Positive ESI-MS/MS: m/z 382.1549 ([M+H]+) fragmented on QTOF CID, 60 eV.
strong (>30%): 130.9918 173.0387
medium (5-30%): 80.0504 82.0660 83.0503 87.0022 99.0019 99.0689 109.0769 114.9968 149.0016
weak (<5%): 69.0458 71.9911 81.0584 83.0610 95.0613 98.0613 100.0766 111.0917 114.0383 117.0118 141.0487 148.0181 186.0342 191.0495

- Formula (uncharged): C16H23N5O4S
- Annotated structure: C1CC1c1noc(C2CCC(CNS(=O)(=O)c3cn(C(C)C)cn3)O2)n1
